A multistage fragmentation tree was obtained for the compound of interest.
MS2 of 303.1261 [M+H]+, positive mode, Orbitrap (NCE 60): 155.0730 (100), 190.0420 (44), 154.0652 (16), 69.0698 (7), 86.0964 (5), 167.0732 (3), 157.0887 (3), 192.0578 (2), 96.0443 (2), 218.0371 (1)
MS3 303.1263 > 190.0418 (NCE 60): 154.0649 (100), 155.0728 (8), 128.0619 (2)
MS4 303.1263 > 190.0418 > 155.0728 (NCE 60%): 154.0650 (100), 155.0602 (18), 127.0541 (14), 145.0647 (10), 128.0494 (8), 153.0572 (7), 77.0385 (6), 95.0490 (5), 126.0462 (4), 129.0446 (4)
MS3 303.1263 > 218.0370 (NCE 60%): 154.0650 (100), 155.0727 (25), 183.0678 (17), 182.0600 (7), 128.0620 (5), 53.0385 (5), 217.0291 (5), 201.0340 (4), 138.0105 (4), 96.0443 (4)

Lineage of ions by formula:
C17H20ClN2O+ -(C6H11NO)-> C11H9ClN+ -(Cl)-> C11H9N+
C17H20ClN2O+ -(C5H11N)-> C12H9ClNO+
1. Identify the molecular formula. C17H19ClN2O
2. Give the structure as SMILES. O=C(Cc1cccn1-c1ccc(Cl)cc1)NC1CCCC1
